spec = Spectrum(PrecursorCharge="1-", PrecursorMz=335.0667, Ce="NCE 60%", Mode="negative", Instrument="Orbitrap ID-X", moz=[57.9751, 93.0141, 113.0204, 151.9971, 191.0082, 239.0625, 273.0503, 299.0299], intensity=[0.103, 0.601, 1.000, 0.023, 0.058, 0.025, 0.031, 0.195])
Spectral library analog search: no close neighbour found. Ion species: [M-H]-. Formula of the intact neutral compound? C16H14F2N2O2S. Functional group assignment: amide; ketone; benzene ring; thiazole; aryl fluoride. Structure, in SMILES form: CC1(C)CC(=O)c2sc(NC(=O)c3c(F)cccc3F)nc2C1.
